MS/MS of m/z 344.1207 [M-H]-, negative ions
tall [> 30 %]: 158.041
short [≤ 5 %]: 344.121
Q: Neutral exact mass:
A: 345.1289
Q: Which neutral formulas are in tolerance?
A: C13H17F6N3O (+1.1 ppm), C18H17F2N3O2 (-2.6 ppm), C19H21FNO2P (-4.1 ppm); 34 CHNOPSFCl formulas within 5 ppm
Q: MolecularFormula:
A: C18H17F2N3O2
Q: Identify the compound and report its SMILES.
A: c1cc(NC(=O)Nc2cn(CC)c3ccccc23)ccc1OC(F)F
Q: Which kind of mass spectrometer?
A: Orbitrap ID-X
Q: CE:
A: NCE 15
